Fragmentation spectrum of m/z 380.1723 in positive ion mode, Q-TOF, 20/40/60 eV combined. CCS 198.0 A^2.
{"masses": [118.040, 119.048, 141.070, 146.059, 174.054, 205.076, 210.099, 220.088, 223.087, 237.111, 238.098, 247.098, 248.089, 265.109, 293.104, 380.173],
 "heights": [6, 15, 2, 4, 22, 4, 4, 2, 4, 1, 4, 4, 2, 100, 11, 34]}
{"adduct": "[M+H]+", "candidate_formulas": "C20H21N5O3 (+1.5 ppm), C15H22ClN9O (+3.8 ppm), C12H28ClF2N5O2S (+7.9 ppm), C17H22F5N3O (-8.7 ppm); 79 CHNOPSFCl formulas within 10 ppm", "formula": "C20H21N5O3", "neutral_losses": "C4H9NO (morpholine) to 293.104", "smiles": "O=C(NC(Cc1ccccc1)C(=O)N1CCOCC1)c1ccc2nncn2c1", "name": "N-[1-(morpholin-4-yl)-1-oxo-3-phenylpropan-2-yl]-[1,2,4]triazolo[4,3-a]pyridine-6-carboxamide"}
